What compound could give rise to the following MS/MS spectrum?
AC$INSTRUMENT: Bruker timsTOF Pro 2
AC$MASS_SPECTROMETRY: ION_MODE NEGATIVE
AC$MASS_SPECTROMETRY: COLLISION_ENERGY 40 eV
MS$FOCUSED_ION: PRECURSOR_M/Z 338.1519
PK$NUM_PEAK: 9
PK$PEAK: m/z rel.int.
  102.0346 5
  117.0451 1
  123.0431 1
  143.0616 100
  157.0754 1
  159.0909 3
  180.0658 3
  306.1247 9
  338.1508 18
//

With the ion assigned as [M-H]-, the free molecule has mass 338.1519 + 1.0073 = 339.1592.
Against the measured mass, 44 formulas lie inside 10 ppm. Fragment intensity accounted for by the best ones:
C12H21N9OS +0.6 ppm, 100%
C16H22FN3O4 -0.8 ppm, 100%
C19H21N3O3 +2.6 ppm, 100%
C14H22ClN7O +5.1 ppm, 100%
Tied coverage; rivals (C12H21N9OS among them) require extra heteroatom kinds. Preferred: C19H21N3O3, +2.6 ppm, RDBE 11.
Consistent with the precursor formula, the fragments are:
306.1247 C18H16N3O2-, loss of methanol (CH4O)
180.0658 C9H10NO3-, loss of C10H10N2
143.0616 C9H7N2-, loss of C10H13NO3
Which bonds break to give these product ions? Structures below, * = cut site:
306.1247 *C(=O)C1CC2CC1CC2NC(=O)c1cc(-c2ccccc2)[nH]n1
180.0658 *OC(=O)C1CC2CC1CC2NC(*)=O
143.0616 *c1cc(-c2ccccc2)[nH]n1
Final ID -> COC(=O)C1CC2CC1CC2NC(=O)c1cc(-c2ccccc2)[nH]n1 | C19H21N3O3
